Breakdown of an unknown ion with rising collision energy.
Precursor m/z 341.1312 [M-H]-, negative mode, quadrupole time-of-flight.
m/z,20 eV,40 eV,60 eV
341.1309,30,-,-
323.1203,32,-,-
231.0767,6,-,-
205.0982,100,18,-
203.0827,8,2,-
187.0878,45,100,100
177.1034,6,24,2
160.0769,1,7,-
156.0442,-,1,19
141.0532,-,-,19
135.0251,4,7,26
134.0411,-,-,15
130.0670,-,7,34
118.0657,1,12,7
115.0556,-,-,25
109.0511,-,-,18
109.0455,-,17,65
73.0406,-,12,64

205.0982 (C11H13N2O2-) is most intense at low collision energy but is overtaken by 187.0878 (C11H11N2O-) at high collision energy.
Q: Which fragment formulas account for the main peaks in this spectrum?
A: 323.1203 C19H16FN2O2-, 205.0982 C11H13N2O2-, 187.0878 C11H11N2O-, 177.1034 C10H13N2O-, 156.0442 C10H6NO-, 135.0251 C8H4FO-, 134.0411 C8H5FN-, 118.0657 C8H8N-
Q: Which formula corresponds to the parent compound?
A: C19H19FN2O3
Q: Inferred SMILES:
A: O=C(Cc1cccc(F)c1)NCC(=O)NC1c2ccccc2CC1O
